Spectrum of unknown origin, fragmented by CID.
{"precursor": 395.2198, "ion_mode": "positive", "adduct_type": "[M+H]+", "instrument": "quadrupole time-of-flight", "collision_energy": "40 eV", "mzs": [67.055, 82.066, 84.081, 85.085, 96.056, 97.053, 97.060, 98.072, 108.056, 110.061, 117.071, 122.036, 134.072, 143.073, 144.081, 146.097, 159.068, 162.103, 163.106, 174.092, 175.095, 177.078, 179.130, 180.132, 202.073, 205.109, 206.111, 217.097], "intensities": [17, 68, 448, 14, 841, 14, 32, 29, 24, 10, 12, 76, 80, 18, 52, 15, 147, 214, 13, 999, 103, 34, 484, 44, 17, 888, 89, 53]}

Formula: C21H26N6O2. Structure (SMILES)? COc1cccc2[nH]cc(CCNC(=O)N3CCC(Nc4cccnn4)CC3)c12.
